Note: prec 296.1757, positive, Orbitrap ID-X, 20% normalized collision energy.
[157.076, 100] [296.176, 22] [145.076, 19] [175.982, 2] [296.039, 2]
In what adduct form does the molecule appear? [M+H]+
What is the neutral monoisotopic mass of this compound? 295.1685
Possible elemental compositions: C18H21N3O (-0.1 ppm), C10H23ClFN7 (-1.1 ppm), C10H25N5O3S (+2.1 ppm), C15H22FN3O2 (-4.0 ppm), C13H21F4N3 (+4.3 ppm); 6 CHNOPSFCl formulas within 5 ppm
Empirical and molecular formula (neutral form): C18H21N3O
Top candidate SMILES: n1c[nH]c(-c2ccc(CNC(=O)C3CC34CCCC4)cc2)c1
